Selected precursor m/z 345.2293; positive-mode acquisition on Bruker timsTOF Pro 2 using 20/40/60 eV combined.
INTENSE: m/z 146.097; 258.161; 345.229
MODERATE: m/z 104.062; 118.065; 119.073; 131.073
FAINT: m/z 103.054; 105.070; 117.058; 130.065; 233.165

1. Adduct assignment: [M+H]+
2. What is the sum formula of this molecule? C19H28N4O2
3. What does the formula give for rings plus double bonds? 8
4. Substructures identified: amide; tertiary amine; aniline nitrogen; nitrile; benzene ring; morpholine
5. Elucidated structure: CC(Nc1ccc(CCN2CCOCC2)cc1)C(=O)N(C)CCC#N
